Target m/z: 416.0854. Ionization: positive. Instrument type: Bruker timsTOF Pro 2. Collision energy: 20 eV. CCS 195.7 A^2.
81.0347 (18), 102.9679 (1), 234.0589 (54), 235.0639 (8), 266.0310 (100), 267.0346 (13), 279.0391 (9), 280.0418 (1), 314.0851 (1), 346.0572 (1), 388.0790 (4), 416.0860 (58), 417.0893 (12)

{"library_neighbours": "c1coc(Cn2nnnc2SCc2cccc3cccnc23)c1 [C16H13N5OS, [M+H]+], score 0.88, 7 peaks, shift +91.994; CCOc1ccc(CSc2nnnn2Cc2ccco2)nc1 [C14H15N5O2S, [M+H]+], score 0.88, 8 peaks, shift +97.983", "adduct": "[M+H]+", "neutral_mass": "415.0773", "formula": "C18H17N5O3S2", "precursor_ion": "C18H18N5O3S2+", "rdbe": "13", "smiles": "COc1ccc(-c2nc(CSc3nnnn3Cc3ccco3)cs2)cc1OC"}
